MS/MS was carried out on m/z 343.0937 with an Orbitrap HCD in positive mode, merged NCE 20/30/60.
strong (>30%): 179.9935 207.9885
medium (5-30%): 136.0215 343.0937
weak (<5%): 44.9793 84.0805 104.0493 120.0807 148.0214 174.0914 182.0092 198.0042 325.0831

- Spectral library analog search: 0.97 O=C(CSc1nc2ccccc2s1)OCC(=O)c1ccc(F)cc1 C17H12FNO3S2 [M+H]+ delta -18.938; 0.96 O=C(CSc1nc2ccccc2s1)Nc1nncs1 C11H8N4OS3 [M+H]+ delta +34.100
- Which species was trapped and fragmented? [M+H]+
- What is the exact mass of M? 342.0861
- MolecularFormula: C18H18N2OS2
- Assigned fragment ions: 207.9885 C9H6NOS2+, 179.9935 C8H6NS2+, 136.0215 C7H6NS+, 44.9793 CHS+
- Degrees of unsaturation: 11
- Functional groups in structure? amide, thioether, benzene ring, thiazole
- Identify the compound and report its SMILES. CCc1cccc(C)c1NC(=O)CSc1nc2ccccc2s1
